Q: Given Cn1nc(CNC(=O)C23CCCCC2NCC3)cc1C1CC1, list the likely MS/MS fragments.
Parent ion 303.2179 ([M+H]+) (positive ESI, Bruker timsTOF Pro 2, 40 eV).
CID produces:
# abundant [>30%]
124.113; 135.092
# less abundant [5-30%]
95.086
# low abundance [<5%]
122.096
